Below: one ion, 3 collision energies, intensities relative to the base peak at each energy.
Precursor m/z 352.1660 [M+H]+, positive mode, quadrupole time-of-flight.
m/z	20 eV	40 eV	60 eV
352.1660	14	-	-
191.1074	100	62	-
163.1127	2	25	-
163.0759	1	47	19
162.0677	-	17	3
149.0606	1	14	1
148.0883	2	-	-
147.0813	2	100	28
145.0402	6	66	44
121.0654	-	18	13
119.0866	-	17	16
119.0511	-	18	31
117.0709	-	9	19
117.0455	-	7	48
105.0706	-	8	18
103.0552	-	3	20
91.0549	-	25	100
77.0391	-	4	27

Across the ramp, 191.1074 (C12H15O2+) is the base peak at the low end and 91.0549 (C7H7+) at the high end.
- Key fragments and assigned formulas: 191.1074 C12H15O2+; 163.1127 C11H15O+; 163.0759 C10H11O2+; 162.0677 C8H8N3O+; 149.0606 C9H9O2+; 147.0813 C10H11O+; 145.0402 C8H5N2O+; 121.0654 C8H9O+
- Best-fit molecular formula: C20H21N3O3
- Top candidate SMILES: [nH]1cnc2cc(C(=O)NCc3cc4c(cc3OCC)CC(C)O4)ccc12
